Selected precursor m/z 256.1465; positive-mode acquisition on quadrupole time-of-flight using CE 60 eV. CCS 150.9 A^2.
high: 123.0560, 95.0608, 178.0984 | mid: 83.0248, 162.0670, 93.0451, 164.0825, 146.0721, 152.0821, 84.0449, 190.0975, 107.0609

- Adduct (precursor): [M+H]+
- Which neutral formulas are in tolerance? C9H19F2N3O3 (-0.9 ppm), C10H23FNO3P (-2.9 ppm), C12H18FN3O2 (+3.6 ppm), C9H22FN3O2S (-9.6 ppm); 10 CHNOPSFCl formulas within 10 ppm
- Chemical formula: C12H18FN3O2
- Report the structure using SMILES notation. COc1cc(C)nc(N2CCCC(F)(CO)C2)n1
